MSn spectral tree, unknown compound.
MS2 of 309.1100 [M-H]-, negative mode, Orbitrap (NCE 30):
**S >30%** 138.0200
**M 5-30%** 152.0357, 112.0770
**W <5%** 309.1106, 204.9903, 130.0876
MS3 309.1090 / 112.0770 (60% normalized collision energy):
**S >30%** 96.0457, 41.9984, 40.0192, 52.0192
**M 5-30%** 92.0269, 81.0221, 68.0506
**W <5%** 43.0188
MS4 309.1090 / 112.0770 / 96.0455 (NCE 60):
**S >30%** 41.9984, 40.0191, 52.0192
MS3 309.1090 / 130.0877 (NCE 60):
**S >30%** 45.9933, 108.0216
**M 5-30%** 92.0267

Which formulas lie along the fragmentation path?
C14H17N2O6-, minus C8H7NO5 gives C6H10NO-, minus CH4 gives C5H6NO-
C14H17N2O6-, minus C8H5NO4 gives C6H12NO2-
Q: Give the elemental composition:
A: C14H18N2O6
Q: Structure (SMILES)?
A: CC(C)(CCC(=O)O)NC(=O)COc1ccc([N+](=O)[O-])cc1
